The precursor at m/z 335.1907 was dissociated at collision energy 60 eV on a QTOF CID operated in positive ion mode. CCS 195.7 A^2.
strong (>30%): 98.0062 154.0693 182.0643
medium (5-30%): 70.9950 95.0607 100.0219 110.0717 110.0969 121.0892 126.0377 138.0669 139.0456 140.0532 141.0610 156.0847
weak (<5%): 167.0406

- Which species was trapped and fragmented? [M+H]+
- Neutral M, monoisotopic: 334.1827
- List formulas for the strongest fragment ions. 182.0643 C9H12NOS+; 154.0693 C8H12NS+; 98.0062 C4H4NS+
- Which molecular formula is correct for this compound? C17H26N4OS
- RDBE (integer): 7
- Top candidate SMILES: CC(C)n1nc(C)c(NC(=O)c2sc(C(C)(C)C)nc2C)c1C
